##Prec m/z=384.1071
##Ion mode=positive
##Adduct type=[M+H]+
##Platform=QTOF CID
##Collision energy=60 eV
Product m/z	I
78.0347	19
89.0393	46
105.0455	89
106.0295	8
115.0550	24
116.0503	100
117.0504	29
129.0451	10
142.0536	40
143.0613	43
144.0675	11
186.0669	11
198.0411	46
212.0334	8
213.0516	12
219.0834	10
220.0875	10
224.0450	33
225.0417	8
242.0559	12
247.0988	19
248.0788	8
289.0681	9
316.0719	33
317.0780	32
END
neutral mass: 383.0994
formula: C19H12F3N5O
fragments: 317.0780 C16H10F3N3O+; 316.0719 C16H9F3N3O+; 289.0681 C14H8F3N4+; 242.0559 C10H7F3N3O+; 224.0450 C10H5F3N3+; 129.0451 C8H5N2+
rdbe: 15
smiles: FC(F)(F)c1cc(Oc2ccc(-n3cccn3)cc2)nc(-c2cccnc2)n1
